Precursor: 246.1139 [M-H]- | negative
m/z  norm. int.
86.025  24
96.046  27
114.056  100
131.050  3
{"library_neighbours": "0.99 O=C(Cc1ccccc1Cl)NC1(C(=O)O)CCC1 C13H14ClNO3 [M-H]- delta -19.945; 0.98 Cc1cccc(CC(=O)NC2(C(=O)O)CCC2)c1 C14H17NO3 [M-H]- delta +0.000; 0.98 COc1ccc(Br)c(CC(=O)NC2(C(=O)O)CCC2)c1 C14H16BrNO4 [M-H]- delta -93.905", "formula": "C14H17NO3", "fragments": "131.050 C9H7O-, 114.056 C5H8NO2-, 96.046 C5H6NO-, 86.025 C3H4NO2-", "smiles": "Cc1ccc(CC(=O)NC2(C(=O)O)CCC2)cc1", "name": "1-[2-(4-methylphenyl)acetamido]cyclobutane-1-carboxylic acid", "instrument": "Bruker timsTOF Pro 2", "collision_energy": "40 eV", "ccs": "166.8"}
